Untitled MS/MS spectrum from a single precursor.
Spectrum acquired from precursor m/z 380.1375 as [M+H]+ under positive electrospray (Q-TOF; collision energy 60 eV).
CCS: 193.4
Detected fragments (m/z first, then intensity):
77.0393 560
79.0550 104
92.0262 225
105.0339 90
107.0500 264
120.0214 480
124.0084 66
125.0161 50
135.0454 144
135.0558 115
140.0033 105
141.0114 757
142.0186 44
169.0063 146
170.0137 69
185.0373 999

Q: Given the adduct [M+H]+, what is the neutral mass? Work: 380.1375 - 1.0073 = 379.1302 Da.
116 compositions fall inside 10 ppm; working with C18H22ClN3O4 (+0.9 ppm; RDBE 9).
Major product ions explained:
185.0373 C9H10ClO2+, loss of C9H13N3O2
169.0063 C8H6ClO2+, loss of C10H17N3O2
141.0114 C7H6ClO+, loss of C11H17N3O3
135.0558 C7H7N2O+, loss of C11H16ClNO3
135.0454 C8H7O2+, loss of C10H16ClN3O2
124.0084 C7H5Cl+, loss of C11H18N3O4
107.0500 C7H7O+, loss of C11H16ClN3O3; hydroxybenzyl
105.0339 C7H5O+, loss of C11H18ClN3O3
77.0393 C6H5+, loss of C12H18ClN3O4; phenyl
The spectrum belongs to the C18H22ClN3O4 compound C1(C)Cc2c(C(=O)NCc3cc(Cl)c(OC)c(OC)c3)n[nH]c2C(C)O1.
